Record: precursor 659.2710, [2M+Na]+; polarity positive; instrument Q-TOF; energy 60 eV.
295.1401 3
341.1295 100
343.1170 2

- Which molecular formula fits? C17H22N2O2S
- Write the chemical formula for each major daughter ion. 341.1295 C17H22N2NaO2S+
